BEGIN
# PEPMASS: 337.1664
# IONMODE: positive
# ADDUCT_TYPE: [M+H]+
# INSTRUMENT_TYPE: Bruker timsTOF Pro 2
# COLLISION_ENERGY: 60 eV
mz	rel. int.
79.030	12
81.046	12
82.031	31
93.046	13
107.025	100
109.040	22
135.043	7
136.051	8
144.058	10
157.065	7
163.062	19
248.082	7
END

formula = C19H20N4O2
smiles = CCOc1ccc(C2=CCN(c3ncnc4onc(C)c34)CC2)cc1
name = 4-(4-ethoxyphenyl)-1-{3-methyl-[1,2]oxazolo[5,4-d]pyrimidin-4-yl}-1,2,3,6-tetrahydropyridine
